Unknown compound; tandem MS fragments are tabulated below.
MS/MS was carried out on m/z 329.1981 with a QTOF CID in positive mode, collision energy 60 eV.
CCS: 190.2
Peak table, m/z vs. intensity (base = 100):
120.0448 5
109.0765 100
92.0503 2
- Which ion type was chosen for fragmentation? [M+H]+
- Give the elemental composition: C18H24N4O2
- Molecular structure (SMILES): Cc1c(CNc2ccc(C(=O)N3CCC(O)CC3)cc2)cnn1C
